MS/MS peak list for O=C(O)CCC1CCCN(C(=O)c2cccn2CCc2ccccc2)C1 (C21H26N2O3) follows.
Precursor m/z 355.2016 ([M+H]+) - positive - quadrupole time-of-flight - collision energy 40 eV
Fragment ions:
ABUNDANT (> 30 %) | 198.0918 170.0970 140.1076 105.0708 131.0498 96.0818
LESS ABUNDANT (5–30 %) | 138.0921 180.0814 168.0817 95.0864 123.0814 166.0878
